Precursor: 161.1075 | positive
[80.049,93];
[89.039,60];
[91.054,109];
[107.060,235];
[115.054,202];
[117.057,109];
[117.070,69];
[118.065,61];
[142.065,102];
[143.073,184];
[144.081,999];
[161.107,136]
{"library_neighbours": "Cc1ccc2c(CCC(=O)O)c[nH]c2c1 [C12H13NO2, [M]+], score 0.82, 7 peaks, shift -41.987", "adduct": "[M+H]+", "neutral_mass": "160.1000", "candidate_formulas": "C10H12N2 (+1.1 ppm)", "formula": "C10H12N2", "fragments": "144.081 C10H10N+, 143.073 C10H9N+, 115.054 C9H7+, 107.060 C6H7N2+, 91.054 C7H7+", "neutral_losses": "H3N (ammonia) to 144.081", "class": "Amines", "np_class": "Alkaloids / Nicotinic acid alkaloids / Pyridine alkaloids", "smiles": "C1=CCC(c2cccnc2)NC1", "name": "Anatabine", "reported_from": "Nicotiana tabacum, Nicotiana alata and 60 more", "instrument": "Orbitrap ID-X, MSn scans merged into one pseudo-MS2", "collision_energy": "merged NCE 20/30/40/60"}
